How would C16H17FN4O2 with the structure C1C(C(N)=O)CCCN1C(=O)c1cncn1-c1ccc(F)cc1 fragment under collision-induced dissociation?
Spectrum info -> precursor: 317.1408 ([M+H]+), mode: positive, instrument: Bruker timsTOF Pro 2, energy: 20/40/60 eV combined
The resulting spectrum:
       mz abundance
-------------------
  146.042      0.45
  147.104      0.39
  189.047      0.97
  272.068      0.24
  317.143      1.00
CCS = 163.9
